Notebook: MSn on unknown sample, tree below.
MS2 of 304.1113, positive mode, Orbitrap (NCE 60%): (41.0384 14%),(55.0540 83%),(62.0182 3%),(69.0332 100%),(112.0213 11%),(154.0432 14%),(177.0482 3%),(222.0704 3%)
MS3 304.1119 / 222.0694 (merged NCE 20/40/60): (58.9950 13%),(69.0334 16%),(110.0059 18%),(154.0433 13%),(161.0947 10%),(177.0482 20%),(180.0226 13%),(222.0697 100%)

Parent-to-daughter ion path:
C15H18N3O2S+, minus C5H6O gives C10H12N3OS+
1. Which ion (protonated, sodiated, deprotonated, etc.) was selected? [M+H]+
2. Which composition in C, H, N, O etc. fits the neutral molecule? C15H17N3O2S
3. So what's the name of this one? N-[5-(5-CYCLOPROPYL-1,3,4-OXADIAZOL-2-YL)-2-METHYLTHIOPHEN-3-YL]CYCLOBUTANECARBOXAMIDE
4. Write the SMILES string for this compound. c1(C2CC2)nnc(-c2cc(NC(=O)C3CCC3)c(C)s2)o1
